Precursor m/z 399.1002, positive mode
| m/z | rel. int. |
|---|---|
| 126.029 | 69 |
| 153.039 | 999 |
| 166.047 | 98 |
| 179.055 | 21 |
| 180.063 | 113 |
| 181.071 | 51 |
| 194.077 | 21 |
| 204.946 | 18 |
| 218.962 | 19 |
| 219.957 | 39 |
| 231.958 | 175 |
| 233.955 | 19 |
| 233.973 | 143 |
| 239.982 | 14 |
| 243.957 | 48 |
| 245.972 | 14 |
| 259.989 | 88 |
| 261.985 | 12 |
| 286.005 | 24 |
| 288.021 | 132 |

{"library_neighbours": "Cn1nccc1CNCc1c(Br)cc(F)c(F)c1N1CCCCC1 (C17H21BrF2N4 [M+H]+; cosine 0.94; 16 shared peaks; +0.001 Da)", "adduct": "[M+H]+", "formula": "C17H21BrF2N4", "smiles": "c1(N2CCCCC2)c(F)c(F)cc(Br)c1CNCc1ccn(C)n1", "instrument": "Bruker timsTOF Pro 2", "collision_energy": "60 eV", "ccs": "178.2"}
